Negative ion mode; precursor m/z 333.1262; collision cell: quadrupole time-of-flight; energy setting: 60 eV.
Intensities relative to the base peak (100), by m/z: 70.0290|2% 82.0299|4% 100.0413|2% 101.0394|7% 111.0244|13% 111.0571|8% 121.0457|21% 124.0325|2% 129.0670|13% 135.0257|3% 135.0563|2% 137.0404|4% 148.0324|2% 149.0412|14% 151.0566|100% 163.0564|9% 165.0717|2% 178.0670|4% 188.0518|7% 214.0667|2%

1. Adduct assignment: [M-H]-
2. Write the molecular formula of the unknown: C17H19FN2O4
3. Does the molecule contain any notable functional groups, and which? amide; alcohol; benzene ring; pyrrolidine; furan; aryl fluoride
4. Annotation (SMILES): CC(=O)N1CC(O)CC1C(=O)NCc1oc2ccc(F)cc2c1C
5. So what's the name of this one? (2R,4R)-1-acetyl-N-[(5-fluoro-3-methyl-1-benzofuran-2-yl)methyl]-4-hydroxypyrrolidine-2-carboxamide
